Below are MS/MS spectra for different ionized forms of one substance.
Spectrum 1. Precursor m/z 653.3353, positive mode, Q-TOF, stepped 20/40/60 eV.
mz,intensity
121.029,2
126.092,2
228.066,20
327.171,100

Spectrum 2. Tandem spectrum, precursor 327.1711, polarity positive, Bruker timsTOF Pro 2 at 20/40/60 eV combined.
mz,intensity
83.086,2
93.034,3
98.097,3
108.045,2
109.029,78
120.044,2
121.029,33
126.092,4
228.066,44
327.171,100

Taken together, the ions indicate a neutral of 326.1640 from 653.3353 as [2M+H]+, 326.1638 from 327.1711 as [M+H]+.
1. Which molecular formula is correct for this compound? C19H22N2O3
2. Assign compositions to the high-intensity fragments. from the [M+H]+ precursor, 228.066 C13H10NO3+, 126.092 C7H12NO+, 109.029 C6H5O2+, 98.097 C6H12N+, 93.034 C6H5O+
3. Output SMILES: Cc1ccoc1C(=O)Nc1ccc(C(=O)N2CCCCCC2)cc1
4. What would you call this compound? N-[4-(azepane-1-carbonyl)phenyl]-3-methylfuran-2-carboxamide
